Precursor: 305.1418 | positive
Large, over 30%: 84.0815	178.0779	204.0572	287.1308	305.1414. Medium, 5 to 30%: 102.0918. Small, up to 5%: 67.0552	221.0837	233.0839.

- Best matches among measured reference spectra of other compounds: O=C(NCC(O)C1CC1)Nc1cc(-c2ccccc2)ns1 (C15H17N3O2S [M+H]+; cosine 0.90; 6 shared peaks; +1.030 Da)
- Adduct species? [M+H]+
- Formula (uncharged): C15H17FN4O2
- Main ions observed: 287.1308 C15H16FN4O+; 204.0572 C10H7FN3O+; 178.0779 C9H9FN3+; 102.0918 C5H12NO+; 84.0815 C5H10N+
- How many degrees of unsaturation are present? 9
- Substructures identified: alcohol, urea, benzene ring, pyrazole, aryl fluoride
- Assigned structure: O=C(NCC1CC(O)C1)Nc1cnn(-c2ccccc2F)c1
- Which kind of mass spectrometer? Bruker timsTOF Pro 2
- Which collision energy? 20 eV
